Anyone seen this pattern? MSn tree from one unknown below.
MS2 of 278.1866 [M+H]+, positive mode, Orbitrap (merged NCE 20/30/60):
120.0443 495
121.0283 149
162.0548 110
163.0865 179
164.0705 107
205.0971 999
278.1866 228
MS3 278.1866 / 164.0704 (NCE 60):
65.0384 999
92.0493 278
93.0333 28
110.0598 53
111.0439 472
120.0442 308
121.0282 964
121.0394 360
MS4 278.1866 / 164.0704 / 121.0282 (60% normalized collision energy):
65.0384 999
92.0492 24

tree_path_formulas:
C15H24N3O2+, minus C6H14N2 gives C9H10NO2+, minus C2H5N gives C7H5O2+
Formula	C15H23N3O2
Class	Benzenoids > Benzene and substituted derivatives > Benzoic acids and derivatives
Name	N-Acetylprocainamide
Smiles	CCN(CC)CCNC(=O)c1ccc(NC(C)=O)cc1
